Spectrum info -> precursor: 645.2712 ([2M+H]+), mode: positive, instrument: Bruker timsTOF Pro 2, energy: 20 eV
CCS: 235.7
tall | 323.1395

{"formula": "C19H18N2O3"}
